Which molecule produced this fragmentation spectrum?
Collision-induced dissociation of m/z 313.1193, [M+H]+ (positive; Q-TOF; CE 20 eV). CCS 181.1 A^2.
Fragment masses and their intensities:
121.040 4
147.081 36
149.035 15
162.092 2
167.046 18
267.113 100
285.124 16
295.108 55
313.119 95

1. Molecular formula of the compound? C17H16N2O4
2. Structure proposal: O=C(NC1CCCOc2ccccc21)c1ccc(C(=O)O)nc1
